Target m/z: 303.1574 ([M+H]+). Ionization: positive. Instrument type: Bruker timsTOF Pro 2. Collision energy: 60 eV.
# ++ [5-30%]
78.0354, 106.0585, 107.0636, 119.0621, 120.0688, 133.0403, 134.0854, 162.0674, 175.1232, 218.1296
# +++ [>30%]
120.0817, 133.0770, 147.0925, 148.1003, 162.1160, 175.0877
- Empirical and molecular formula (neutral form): C14H18N6O2
- Structure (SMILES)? Nc1noc(CCNC(=O)c2ccc(N3CCCC3)nc2)n1
